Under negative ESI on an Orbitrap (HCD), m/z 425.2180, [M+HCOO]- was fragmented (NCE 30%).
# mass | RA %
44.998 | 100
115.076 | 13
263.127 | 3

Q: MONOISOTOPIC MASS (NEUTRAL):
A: 380.2199
Q: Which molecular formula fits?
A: C21H32O6
Q: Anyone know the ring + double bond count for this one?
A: 6
Q: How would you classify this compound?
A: Organoheterocyclic compounds > Naphthofurans
Q: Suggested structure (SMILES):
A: C1(C)(C)C(O)CCC2(C)C1C(OC(=O)CCCCC)C=C1C(=O)OCC12O
